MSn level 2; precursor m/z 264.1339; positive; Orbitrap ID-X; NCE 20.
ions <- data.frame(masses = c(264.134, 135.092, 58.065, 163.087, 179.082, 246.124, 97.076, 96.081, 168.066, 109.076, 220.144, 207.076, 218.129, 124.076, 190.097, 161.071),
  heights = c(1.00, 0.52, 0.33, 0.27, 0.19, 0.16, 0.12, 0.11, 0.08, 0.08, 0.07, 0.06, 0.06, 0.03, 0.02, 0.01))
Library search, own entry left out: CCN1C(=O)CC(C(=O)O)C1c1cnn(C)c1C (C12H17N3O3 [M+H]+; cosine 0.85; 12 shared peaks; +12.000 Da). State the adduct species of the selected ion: [M+H]+. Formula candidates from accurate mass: C11H19F2N3S (-0.6 ppm), C13H17N3O3 (-1.4 ppm), C8H18ClN7O (+1.9 ppm), C7H18N7O2P (+2.5 ppm), C8H17F4N3O2 (+3.5 ppm). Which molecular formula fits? C13H17N3O3. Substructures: carboxylic acid, lactam, pyrazole. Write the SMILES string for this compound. Cc1c(C2C(C(=O)O)CC(=O)N2C2CC2)cnn1C.
